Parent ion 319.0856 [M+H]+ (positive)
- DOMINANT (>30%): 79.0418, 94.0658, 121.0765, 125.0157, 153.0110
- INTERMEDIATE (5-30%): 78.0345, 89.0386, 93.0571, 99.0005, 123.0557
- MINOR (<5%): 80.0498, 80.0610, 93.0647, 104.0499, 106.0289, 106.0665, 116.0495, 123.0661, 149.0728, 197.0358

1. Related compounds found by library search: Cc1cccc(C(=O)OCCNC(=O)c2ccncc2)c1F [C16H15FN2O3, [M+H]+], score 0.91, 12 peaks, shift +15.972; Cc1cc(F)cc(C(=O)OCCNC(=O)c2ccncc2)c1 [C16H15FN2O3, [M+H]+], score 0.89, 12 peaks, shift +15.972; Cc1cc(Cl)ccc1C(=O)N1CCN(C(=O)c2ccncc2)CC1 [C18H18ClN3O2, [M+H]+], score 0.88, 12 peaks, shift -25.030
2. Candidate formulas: C7H17ClFN6O3P (+3.4 ppm), C16H15ClN2O3 (+3.8 ppm), C19H11FN2O2 (-6.7 ppm); 73 CHNOPSFCl formulas within 10 ppm
3. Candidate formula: C16H15ClN2O3
4. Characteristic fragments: 125.0157 = chlorobenzyl
5. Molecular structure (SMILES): Cc1cccc(C(=O)OCCNC(=O)c2ccncc2)c1Cl
6. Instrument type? Bruker timsTOF Pro 2
7. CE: 60 eV
8. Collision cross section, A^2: 176.5
